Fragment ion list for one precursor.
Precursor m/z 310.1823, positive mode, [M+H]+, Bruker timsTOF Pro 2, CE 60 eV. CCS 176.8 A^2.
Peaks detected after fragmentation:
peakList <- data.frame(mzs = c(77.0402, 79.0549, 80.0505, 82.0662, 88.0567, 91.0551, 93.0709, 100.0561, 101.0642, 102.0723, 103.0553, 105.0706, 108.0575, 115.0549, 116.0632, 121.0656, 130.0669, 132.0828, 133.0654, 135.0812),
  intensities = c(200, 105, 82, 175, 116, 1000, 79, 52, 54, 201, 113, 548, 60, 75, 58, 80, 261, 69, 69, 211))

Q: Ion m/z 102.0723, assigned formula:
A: C5H9FN+
Q: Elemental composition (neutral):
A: C17H24FNO3
Q: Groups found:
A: amide, alcohol, benzene ring, pyrrolidine
Q: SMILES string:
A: Cc1ccc(C(C)C)c(OCC(=O)N2CC(F)CC2CO)c1
